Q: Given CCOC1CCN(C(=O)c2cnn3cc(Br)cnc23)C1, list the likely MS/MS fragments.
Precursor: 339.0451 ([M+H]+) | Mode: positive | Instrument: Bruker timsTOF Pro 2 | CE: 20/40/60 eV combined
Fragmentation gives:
LARGE, 30-100%: [223.946]
MEDIUM, 5-30%: [117.033; 195.951; 339.046]
SMALL, 0-5%: [116.933; 143.945; 168.940]
Collision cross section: 166.4
